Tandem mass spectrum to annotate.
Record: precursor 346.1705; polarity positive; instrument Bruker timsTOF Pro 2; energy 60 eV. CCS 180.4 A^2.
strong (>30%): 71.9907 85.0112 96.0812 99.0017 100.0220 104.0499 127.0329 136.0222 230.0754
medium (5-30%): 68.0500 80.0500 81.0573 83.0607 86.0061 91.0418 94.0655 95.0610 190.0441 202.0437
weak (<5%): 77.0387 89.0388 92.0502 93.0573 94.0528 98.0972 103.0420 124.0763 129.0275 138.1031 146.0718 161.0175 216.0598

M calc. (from [M+H]+): 346.1705 - 1.0073 = 345.1632 Da
Formula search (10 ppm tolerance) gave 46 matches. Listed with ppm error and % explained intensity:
C14H24FN5O2S -0.7 ppm, 89%
C15H28N3O2PS -2.2 ppm, 89%
C17H23N5OS +2.6 ppm, 97%
C16H28ClN3OS -2.7 ppm, 88%
C14H27N5OS2 -7.2 ppm, 88%
Given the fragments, C17H23N5OS is the most plausible formula (+2.6 ppm; RDBE 9).
Proposed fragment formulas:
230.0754 C12H12N3S+, loss of C5H12N2O
104.0499 C7H6N+, loss of C10H18N4OS
96.0812 C6H10N+, loss of C11H14N4OS
95.0610 C5H7N2+, loss of C12H17N3OS
80.0500 C5H6N+, loss of C12H18N4OS
Give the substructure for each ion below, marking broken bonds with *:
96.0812 *CN1CCC(*)CC1
95.0610 *NC1CCN(*)CC1
80.0500 *C1CCN(*)CC1
Everything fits CN(C)C(=O)CN1CCC(Nc2nc(-c3ccccc3)ns2)CC1, a C17H23N5OS molecule.
